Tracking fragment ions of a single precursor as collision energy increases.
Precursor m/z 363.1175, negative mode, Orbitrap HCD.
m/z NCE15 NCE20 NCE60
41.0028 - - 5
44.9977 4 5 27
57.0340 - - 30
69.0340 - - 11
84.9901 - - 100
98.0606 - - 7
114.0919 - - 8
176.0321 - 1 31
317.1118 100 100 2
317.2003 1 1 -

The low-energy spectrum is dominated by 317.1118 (C14H16F3N2O3-), the high-energy spectrum by 84.9901 (CF3O-).
Question: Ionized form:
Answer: [M+HCOO]-
Question: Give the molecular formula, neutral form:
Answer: C14H17F3N2O3
Question: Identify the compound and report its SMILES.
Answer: c1(OC(F)(F)F)ccc(NC(=O)N2CCC(C)(O)CC2)cc1
